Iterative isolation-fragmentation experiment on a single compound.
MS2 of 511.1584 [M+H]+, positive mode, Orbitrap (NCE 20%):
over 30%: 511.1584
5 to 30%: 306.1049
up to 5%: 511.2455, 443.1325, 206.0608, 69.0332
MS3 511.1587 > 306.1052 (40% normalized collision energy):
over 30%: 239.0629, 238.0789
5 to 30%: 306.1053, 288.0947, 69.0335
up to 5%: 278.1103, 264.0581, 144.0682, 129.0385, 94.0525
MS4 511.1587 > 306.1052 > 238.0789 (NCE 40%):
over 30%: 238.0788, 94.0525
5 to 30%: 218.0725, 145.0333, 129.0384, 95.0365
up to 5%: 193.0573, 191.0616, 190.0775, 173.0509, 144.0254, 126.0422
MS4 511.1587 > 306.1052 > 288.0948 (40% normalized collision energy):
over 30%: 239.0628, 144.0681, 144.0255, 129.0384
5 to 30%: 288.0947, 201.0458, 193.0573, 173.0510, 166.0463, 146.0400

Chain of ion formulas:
C26H22F3N4O4+ -(C11H8FNO2)-> C15H14F2N3O2+ -(C4H4O)-> C11H10F2N3O+
C26H22F3N4O4+ -(C11H8FNO2)-> C15H14F2N3O2+ -(H2O)-> C15H12F2N3O+
What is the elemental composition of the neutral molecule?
C26H21F3N4O4
Chemical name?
Altiratinib
Which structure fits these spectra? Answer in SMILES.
O=C(Nc1cc(Oc2cc(F)c(NC(=O)C3(C(=O)Nc4ccc(F)cc4)CC3)cc2F)ccn1)C1CC1
